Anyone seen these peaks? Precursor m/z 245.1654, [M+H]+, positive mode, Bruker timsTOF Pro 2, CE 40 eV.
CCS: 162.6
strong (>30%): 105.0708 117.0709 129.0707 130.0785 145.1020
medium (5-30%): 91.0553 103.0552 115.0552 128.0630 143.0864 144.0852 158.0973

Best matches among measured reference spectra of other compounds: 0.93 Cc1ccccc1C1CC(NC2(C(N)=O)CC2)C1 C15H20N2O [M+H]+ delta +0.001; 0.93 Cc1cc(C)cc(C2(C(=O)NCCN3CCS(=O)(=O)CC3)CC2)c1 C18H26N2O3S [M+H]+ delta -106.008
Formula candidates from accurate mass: C15H20N2O (+2.3 ppm), C13H25O2P (-4.5 ppm), C14H25ClO (-5.2 ppm); 6 CHNOPSFCl formulas within 10 ppm
Give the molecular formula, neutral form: C15H20N2O
Precursor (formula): C15H21N2O+
What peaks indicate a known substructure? 91.0553 = benzyl/tropylium
What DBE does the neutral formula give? 7
Which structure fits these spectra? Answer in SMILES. NC(=O)C1(NC2CC(c3ccc(C)cc3)C2)CC1
